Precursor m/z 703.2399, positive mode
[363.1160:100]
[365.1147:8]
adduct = [2M+Na]+
formula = C16H21FN2O3S
precursor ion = C32H42F2N4NaO6S2+
instrument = Bruker timsTOF Pro 2
collision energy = 20 eV
ccs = 259.7
